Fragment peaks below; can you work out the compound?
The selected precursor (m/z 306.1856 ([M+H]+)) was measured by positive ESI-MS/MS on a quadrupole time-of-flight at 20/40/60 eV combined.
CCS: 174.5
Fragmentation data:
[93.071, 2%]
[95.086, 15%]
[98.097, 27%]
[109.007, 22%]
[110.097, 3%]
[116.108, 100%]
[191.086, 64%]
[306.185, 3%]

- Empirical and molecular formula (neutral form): C13H27N3O3S
- Can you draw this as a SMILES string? CC1CN(S(=O)(=O)NC2CCCCC2CN)CC(C)O1
